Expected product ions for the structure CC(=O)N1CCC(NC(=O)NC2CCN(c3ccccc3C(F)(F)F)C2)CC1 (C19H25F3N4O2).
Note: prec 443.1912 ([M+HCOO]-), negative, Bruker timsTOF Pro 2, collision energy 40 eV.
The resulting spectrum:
397.185 43 C19H24F3N4O2-
357.174 4
337.164 22 C17H20F3N4-
255.072 5
230.094 5
229.095 49 C11H12F3N2-
226.070 9
224.142 22
208.108 4 C10H14N3O2-
189.083 8 C11H10FN2-
186.054 9 C9H7F3N-
184.108 5
183.114 39 C9H15N2O2-
169.078 5
160.038 100 C7H5F3N-
142.099 4 C6H12N3O-
141.103 10 C7H13N2O-
140.033 4
125.072 60 C6H9N2O-
82.028 5
